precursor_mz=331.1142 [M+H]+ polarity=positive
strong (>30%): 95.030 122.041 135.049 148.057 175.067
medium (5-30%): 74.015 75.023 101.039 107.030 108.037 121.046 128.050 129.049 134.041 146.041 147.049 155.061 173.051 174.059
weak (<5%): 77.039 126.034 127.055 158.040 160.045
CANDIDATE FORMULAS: C19H16F2O3 (+0.5 ppm), C15H15FN6S (+1.9 ppm), C14H14N6O4 (-2.2 ppm), C17H16ClFN4 (+6.6 ppm), C10H24ClN4O2PS (+7.0 ppm); 71 CHNOPSFCl formulas within 10 ppm
FORMULA: C15H15FN6S
DIAGNOSTIC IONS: 77.039 = phenyl
GROUPS: thioether; benzene ring; pyrazole; aryl fluoride
SMILES: C=CCn1c(N)nnc1SCc1ccn(-c2ccc(F)cc2)n1
INSTRUMENT: Bruker timsTOF Pro 2
COLLISION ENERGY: 60 eV
CCS: 175.6
